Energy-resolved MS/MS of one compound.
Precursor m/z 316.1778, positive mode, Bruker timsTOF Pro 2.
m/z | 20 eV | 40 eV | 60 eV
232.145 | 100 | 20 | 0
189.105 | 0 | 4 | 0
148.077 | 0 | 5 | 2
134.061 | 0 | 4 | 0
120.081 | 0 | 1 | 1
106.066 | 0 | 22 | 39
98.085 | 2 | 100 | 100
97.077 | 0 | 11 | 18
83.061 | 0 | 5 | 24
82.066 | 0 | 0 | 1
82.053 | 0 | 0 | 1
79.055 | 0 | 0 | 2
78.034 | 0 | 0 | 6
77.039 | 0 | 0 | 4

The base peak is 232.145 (C13H18N3O+) when the collision energy is low and 98.085 (C5H10N2+) when it is high.
Adduct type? [M+H]+
Q: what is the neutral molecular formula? C16H21N5O2
Proposed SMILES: CCc1cccnc1C(=O)N1CCN(C)C(c2nc(C)no2)C1
